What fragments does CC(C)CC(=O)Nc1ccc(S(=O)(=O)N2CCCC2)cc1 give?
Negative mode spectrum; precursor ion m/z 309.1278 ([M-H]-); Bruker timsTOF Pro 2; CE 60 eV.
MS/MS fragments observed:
MINOR, 0-5%: m/z 92.050; 106.029; 107.037
MODERATE, 5-30%: m/z 134.025
MAJOR, 30-100%: m/z 91.043; 118.030; 175.101
Ion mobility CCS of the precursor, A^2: 178.3
